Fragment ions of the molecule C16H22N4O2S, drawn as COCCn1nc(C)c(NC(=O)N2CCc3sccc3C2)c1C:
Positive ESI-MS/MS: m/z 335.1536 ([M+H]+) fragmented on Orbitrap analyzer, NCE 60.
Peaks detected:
59.0488[63], 111.0262[28], 164.0815[100], 196.1079[38]
